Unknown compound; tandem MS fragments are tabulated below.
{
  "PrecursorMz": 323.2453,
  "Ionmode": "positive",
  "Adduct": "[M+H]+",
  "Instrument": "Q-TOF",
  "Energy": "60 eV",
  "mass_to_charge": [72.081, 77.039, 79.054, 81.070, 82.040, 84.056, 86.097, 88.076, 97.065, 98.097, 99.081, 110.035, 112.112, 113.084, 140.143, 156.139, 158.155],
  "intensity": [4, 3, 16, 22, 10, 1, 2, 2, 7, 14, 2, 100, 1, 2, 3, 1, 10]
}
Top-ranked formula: C17H30N4O2
SMILES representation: CCCN(CC1CCCCO1)C(=O)Nc1cnn(C(C)(C)C)c1
